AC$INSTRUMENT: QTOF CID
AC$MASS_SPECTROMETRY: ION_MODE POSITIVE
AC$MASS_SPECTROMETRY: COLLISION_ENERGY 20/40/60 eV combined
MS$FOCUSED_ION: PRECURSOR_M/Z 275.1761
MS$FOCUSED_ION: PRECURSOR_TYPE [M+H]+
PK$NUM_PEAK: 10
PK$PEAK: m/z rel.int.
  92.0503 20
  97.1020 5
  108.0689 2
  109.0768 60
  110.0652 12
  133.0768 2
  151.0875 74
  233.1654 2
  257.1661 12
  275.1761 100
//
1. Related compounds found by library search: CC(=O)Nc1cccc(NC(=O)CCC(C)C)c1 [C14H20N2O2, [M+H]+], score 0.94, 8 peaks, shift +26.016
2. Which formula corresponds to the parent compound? C16H22N2O2
3. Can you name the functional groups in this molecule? amide, benzene ring
4. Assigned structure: c1(NC(=O)CC2CCCCC2)cccc(NC(C)=O)c1
